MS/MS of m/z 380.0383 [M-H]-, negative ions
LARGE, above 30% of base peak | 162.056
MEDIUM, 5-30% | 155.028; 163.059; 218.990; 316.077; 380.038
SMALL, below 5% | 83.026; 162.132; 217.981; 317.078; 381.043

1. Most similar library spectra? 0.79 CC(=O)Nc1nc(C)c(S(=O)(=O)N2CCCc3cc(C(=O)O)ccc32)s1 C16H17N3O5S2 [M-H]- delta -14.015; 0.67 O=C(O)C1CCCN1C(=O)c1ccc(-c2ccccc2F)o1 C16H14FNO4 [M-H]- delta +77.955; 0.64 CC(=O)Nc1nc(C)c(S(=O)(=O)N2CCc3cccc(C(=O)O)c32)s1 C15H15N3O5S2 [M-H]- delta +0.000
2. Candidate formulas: C11H12FN3O11 (0.0 ppm), C15H15N3O5S2 (+0.7 ppm), C18H18Cl2NO2P (+0.9 ppm); 166 CHNOPSFCl formulas within 10 ppm
3. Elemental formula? C15H15N3O5S2
4. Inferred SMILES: CC(=O)Nc1nc(C)c(S(=O)(=O)N2c3ccccc3CC2C(=O)O)s1
5. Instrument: Bruker timsTOF Pro 2
6. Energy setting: 20 eV
7. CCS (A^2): 179.1
